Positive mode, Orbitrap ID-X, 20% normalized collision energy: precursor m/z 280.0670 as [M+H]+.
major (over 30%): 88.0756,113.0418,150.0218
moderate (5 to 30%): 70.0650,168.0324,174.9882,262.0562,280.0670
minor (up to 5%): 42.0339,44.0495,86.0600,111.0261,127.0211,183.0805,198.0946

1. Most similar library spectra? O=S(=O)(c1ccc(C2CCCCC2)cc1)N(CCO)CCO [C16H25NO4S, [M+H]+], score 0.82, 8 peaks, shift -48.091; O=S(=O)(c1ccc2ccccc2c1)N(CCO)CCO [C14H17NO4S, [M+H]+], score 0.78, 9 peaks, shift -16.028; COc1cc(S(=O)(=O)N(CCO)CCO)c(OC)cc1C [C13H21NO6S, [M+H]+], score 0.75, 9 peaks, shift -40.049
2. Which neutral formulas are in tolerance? C13H14ClN3S (+0.1 ppm), C10H17NO4S2 (-0.6 ppm), C10H9N5O5 (-2.3 ppm); 19 CHNOPSFCl formulas within 5 ppm
3. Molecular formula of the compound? C10H17NO4S2
4. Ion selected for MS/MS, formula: C10H18NO4S2+
5. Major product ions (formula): 174.9882 C6H7O2S2+, 150.0218 C4H8NO3S+, 113.0418 C6H9S+, 88.0756 C4H10NO+, 70.0650 C4H8N+
6. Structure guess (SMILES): Cc1cc(S(=O)(=O)N(CCO)CCO)sc1C
